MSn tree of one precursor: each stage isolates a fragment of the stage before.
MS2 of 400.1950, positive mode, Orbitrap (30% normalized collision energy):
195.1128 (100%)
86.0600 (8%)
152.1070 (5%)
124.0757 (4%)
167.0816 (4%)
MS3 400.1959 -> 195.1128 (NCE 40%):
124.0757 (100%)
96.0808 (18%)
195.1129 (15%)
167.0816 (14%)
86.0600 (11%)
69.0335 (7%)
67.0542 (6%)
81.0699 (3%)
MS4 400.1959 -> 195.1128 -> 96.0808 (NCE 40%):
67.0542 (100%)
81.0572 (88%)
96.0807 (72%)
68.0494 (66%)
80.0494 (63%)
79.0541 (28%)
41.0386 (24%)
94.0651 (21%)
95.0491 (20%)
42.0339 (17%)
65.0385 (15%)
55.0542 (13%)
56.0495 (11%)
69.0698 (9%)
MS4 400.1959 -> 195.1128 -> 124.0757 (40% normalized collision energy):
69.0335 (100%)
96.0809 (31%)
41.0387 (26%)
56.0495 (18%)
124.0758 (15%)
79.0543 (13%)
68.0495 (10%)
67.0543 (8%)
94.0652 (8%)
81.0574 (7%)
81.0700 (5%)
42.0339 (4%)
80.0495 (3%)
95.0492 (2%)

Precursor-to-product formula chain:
C18H25F3N5O2+ -(C8H10F3N3)-> C10H15N2O2+ -(C4H5NO2)-> C6H10N+
C18H25F3N5O2+ -(C8H10F3N3)-> C10H15N2O2+ -(C3H5NO)-> C7H10NO+
Adduct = [M+H]+
Formula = C18H24F3N5O2
Smiles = N1(C2CCN(C(=O)Nc3cn(CC(F)(F)F)nc3C3CC3)CC2)CCCC1=O
